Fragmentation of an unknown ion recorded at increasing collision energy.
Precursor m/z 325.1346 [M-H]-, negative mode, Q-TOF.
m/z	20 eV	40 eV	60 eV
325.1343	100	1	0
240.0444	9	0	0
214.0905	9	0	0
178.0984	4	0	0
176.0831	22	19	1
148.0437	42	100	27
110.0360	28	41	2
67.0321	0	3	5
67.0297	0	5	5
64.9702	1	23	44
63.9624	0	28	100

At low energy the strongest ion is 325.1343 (C14H21N4O3S-), but at high energy 63.9624 (O2S-) outgrows it.
- Which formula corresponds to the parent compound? C14H22N4O3S
- Structural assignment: O=C(c1cc[nH]n1)N1CCCC(S(=O)(=O)NC2CCCC2)C1
